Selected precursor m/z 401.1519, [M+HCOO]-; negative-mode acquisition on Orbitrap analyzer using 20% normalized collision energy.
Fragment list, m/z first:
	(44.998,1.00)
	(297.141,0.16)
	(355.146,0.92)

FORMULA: C20H21FN2O3
SMILES: Cc1ccc(OCC(=O)NCC2CC(=O)N(c3ccc(F)cc3)C2)cc1
